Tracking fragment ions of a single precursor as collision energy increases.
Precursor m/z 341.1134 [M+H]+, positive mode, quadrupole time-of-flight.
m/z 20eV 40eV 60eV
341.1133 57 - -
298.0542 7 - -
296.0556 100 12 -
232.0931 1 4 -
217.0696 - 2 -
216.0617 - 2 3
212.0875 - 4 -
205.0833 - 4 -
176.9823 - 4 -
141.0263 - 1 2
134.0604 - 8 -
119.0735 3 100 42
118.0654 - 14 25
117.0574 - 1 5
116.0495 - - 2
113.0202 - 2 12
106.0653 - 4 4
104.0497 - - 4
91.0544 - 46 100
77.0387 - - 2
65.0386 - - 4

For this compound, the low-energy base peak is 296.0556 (C14H12F2NO2S+) and the high-energy base peak is 91.0544 (C7H7+).
What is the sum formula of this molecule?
C16H18F2N2O2S
Structure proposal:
Cc1ccc(CN(C)C)cc1NS(=O)(=O)c1cccc(F)c1F
